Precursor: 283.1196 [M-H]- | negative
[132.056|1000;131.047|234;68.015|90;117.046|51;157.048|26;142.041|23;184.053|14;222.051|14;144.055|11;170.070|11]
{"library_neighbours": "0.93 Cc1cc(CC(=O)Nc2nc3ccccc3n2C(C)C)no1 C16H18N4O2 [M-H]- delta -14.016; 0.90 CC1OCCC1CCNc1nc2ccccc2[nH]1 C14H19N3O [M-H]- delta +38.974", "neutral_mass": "284.1273", "formula": "C15H16N4O2", "rdbe": "10", "smiles": "CC(C)n1c(NC(=O)Cc2ccon2)nc2ccccc21", "instrument": "Bruker timsTOF Pro 2", "collision_energy": "60 eV", "ccs": "169.2"}
